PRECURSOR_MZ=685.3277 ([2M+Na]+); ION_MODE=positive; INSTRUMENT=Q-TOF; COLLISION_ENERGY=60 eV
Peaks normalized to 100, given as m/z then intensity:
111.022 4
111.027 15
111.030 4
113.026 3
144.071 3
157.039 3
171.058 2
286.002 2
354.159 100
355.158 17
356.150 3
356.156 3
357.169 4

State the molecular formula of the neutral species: C21H21N3O
SMILES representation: O=C(Cc1c[nH]c2ncccc12)N(C1CC1)C1CCc2ccccc21
